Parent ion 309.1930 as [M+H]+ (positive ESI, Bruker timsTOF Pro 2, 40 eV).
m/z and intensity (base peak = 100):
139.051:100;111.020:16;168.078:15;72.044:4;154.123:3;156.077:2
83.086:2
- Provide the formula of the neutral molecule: C15H24N4O3
- Annotation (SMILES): N(CCC(=O)NC1CCCCC1)C(=O)c1cc(OCC)[nH]n1
